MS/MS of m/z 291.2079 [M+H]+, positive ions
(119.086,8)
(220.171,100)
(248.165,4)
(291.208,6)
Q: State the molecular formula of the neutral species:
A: C17H26N2O2
Q: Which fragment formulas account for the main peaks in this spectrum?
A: 248.165 C15H22NO2+; 220.171 C14H22NO+; 119.086 C9H11+
Q: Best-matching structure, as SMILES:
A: Cc1ccc(CCN(CC2CCCO2)C(=O)C(C)N)cc1
Q: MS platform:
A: Bruker timsTOF Pro 2
Q: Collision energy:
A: 20 eV
Q: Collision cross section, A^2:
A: 171.1
